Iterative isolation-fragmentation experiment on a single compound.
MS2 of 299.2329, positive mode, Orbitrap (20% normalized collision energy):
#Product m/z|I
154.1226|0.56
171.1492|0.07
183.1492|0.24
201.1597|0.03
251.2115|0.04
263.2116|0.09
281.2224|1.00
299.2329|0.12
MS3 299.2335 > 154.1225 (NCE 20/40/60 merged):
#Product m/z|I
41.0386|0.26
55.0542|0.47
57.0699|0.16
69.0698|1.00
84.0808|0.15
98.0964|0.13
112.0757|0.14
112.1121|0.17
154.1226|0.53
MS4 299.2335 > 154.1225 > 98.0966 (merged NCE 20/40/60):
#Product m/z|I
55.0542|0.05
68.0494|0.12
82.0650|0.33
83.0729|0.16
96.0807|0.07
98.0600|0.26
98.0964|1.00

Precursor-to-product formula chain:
C16H31N2O3+ -(C7H15NO2)-> C9H16NO+ -(C3H4O)-> C6H12N+
{"adduct": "[M+H]+", "formula": "C16H30N2O3", "smiles": "CC1(C)CCCN(C(=O)NCCC2(O)CCOCC2)CC1"}
